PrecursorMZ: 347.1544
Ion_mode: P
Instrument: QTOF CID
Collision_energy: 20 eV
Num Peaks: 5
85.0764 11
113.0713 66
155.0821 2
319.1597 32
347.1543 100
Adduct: [M+H]+. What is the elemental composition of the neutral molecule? C17H22N4O2S. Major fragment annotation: 319.1597 C16H23N4OS+, 113.0713 C5H9N2O+, 85.0764 C4H9N2+. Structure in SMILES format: N#Cc1c(NC(=O)CCN2CCNC(=O)C2)sc2c1CCCCC2.
